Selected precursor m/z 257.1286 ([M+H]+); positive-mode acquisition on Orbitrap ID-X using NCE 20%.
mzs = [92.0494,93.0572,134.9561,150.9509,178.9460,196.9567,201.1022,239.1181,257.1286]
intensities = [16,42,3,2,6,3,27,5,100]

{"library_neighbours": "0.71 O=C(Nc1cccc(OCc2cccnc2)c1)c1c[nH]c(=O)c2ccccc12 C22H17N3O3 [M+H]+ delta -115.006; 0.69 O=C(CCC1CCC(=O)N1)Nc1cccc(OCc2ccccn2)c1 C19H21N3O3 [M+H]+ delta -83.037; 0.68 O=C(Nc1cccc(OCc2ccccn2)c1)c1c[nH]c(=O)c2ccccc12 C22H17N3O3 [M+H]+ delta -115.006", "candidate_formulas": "C6H18FN6O2P (+0.1 ppm), C7H18ClFN6O (-0.6 ppm), C15H16N2O2 (+0.6 ppm); 10 CHNOPSFCl formulas within 5 ppm", "formula": "C15H16N2O2", "smiles": "CCC(=O)Nc1cccc(OCc2cccnc2)c1"}
